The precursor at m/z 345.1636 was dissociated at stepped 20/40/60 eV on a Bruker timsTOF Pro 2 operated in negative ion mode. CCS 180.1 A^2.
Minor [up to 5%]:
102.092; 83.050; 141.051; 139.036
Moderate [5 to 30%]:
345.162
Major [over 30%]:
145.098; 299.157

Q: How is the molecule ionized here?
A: [M+HCOO]-
Q: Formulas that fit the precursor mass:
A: C15H22F2N2O2 (+1.5 ppm), C20H25Cl (+3.1 ppm), C14H27ClF2O2 (-4.6 ppm); 22 CHNOPSFCl formulas within 10 ppm
Q: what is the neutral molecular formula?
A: C15H22F2N2O2
Q: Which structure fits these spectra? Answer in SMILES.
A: CC(CNC(=O)NC(C)C(C)CO)c1ccc(F)c(F)c1
